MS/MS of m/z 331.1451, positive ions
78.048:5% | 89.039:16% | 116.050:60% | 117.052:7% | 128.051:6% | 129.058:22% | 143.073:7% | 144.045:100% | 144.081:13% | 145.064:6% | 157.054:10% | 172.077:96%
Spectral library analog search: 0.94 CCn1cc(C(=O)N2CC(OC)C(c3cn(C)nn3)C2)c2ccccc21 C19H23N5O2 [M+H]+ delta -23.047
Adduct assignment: [M+H-NH3]+
Formula: C21H21N3O2
Q: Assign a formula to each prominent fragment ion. 172.077 C11H10NO+, 157.054 C10H7NO+, 144.081 C10H10N+, 144.045 C9H6NO+, 143.073 C10H9N+, 129.058 C9H7N+, 116.050 C8H6N+, 89.039 C7H5+
Putative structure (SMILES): CCn1cc(C(=O)N2Cc3ccccc3CC2C(N)=O)c2ccccc21
Instrument: Bruker timsTOF Pro 2
CE: 60 eV
